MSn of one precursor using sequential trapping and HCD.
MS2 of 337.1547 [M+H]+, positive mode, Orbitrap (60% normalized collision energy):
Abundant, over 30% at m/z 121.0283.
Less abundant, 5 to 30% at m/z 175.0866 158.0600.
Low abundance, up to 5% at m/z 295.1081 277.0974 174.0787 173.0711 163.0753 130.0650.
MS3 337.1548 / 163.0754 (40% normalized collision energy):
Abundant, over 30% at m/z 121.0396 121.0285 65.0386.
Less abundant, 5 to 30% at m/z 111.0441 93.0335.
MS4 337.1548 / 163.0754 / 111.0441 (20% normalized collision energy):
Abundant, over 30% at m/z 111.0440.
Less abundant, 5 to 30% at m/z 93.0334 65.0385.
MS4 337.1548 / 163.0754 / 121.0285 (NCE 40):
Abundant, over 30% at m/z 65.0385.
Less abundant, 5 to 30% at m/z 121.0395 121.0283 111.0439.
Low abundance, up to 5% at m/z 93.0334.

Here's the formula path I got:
C20H21N2O3+, minus C10H10N2O gives C10H11O2+, minus C4H4 gives C6H7O2+
C20H21N2O3+, minus C10H10N2O gives C10H11O2+, minus C3H6 gives C7H5O2+
Question: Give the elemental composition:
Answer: C20H20N2O3
Question: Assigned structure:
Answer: CC(C)Oc1ccc(C(=O)NCc2cncc(-c3ccoc3)c2)cc1
